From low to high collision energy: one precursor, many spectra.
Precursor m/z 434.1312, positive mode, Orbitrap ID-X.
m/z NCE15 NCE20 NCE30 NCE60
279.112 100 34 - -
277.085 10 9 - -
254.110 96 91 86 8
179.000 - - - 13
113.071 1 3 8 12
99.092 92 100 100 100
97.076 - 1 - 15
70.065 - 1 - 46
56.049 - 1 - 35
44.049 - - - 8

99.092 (C5H11N2+) becomes the base peak at high energy, while 279.112 (C12H16ClN6+) holds that role at low energy.
{"adduct": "[M+H]+", "fragments": "279.112 C12H16ClN6+, 254.110 C12H14F2N3O+, 113.071 C5H9N2O+, 99.092 C5H11N2+, 97.076 C5H9N2+, 70.065 C4H8N+, 56.049 C3H6N+", "formula": "C19H18ClF2N7O", "smiles": "O=C(Nc1c(F)cccc1F)N1CCN(Cc2nnnn2-c2ccc(Cl)cc2)CC1"}
